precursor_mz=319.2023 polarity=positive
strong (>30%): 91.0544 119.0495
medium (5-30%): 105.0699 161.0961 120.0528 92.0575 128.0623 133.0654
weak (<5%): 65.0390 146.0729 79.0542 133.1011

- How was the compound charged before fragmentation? [M+H]+
- Which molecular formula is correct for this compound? C18H26N2O3
- Precursor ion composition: C18H27N2O3+
- Can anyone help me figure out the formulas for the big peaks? 119.0495 C8H7O+, 105.0699 C8H9+, 91.0544 C7H7+
- Do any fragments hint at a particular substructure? 91.0544 = benzyl/tropylium
- Which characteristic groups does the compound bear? amide, alcohol, tertiary amine, benzene ring, piperidine
- Any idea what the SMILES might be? CC1(C)Cc2cccc(CN3CCC(C(O)C(N)=O)CC3)c2O1
- MS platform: Bruker timsTOF Pro 2
- Collision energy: 60 eV
- Collision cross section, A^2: 175.8
